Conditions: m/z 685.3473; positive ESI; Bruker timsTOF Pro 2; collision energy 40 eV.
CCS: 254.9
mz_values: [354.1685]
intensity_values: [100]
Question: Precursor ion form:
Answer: [2M+Na]+
Question: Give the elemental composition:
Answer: C19H25NO4
Question: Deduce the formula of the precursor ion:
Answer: C38H50N2NaO8+
Question: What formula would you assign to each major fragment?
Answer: 354.1685 C19H25NNaO4+
